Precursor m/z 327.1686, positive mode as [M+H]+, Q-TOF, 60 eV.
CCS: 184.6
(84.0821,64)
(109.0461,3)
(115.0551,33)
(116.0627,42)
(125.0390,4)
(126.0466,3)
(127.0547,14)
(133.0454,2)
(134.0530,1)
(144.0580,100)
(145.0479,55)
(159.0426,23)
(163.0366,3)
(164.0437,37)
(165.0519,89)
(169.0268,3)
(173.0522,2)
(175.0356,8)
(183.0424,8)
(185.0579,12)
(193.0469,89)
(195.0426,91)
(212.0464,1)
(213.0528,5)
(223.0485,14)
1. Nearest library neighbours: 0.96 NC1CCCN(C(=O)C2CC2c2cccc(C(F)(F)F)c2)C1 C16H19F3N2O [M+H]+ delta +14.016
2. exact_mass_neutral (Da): 326.1606
3. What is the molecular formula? C17H21F3N2O
4. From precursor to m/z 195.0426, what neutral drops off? C6H16N2O
5. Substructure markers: 84.0821 = tetrahydropyridinium (piperidine type)
6. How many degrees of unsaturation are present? 7
7. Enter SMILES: CNC1CCCN(C(=O)C2CC2c2cccc(C(F)(F)F)c2)C1
